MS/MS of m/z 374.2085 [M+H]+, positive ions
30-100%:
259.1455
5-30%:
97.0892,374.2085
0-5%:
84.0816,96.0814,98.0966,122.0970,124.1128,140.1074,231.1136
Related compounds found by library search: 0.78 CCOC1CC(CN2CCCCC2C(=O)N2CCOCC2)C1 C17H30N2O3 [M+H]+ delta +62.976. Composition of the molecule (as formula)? C20H27N3O4. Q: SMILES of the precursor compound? N#Cc1ccc(OCC(O)CN2CCCCC2C(=O)N2CCOCC2)cc1. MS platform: Bruker timsTOF Pro 2. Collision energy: 20/40/60 eV combined. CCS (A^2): 197.9.
